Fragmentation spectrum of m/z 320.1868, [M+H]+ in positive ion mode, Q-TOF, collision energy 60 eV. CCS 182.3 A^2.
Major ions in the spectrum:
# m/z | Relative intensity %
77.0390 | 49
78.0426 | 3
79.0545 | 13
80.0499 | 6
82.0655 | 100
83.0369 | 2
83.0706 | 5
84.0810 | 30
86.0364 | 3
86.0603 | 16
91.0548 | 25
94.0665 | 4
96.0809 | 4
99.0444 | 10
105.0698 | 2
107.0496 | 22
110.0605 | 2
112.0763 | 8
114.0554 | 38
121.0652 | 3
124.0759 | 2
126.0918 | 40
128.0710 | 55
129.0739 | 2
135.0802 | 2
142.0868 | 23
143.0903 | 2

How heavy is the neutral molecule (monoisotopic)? 319.1784. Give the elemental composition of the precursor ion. C18H26NO4+. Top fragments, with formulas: 128.0710 C6H10NO2+, 82.0655 C5H8N+, 77.0390 C6H5+. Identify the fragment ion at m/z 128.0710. C6H10NO2+. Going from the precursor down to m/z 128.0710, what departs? C12H16O2. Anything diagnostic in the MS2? 84.0810 = tetrahydropyridinium (piperidine type); 77.0390 = phenyl. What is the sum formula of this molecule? C18H25NO4. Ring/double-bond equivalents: 7. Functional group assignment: carboxylic acid; amide; benzene ring; piperidine. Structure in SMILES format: O=C(O)C1CCN(C(=O)COc2ccccc2C(C)(C)C)CC1.
